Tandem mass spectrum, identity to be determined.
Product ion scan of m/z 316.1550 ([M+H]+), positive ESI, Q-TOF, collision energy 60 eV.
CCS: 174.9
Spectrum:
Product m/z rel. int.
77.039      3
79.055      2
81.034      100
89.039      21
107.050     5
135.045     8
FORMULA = C18H21NO4
SMILES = C1COC(CN(Cc2ccco2)C(=O)c2ccc(CO)cc2)C1
NAME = N-[(furan-2-yl)methyl]-4-(hydroxymethyl)-N-[(oxolan-2-yl)methyl]benzamide
